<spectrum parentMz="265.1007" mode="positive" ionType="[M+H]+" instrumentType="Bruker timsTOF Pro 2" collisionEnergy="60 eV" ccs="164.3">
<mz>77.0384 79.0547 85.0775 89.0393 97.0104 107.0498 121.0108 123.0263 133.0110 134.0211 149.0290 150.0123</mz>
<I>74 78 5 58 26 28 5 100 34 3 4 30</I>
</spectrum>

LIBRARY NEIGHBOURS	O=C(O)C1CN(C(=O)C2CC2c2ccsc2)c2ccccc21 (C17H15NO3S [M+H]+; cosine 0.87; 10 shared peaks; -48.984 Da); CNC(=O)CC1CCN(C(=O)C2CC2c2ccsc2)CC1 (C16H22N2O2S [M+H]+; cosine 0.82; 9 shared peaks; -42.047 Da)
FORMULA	C13H16N2O2S
PRECURSOR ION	C13H17N2O2S+
FRAGMENTS	150.0123 C8H6OS+; 149.0290 C8H7NS+; 133.0110 C8H5S+; 123.0263 C7H7S+; 121.0108 C7H5S+; 107.0498 C7H7O+; 97.0104 C5H5S+; 85.0775 C4H9N2+
SMILES	CN1CCN(C(=O)C2CC2c2ccsc2)CC1=O
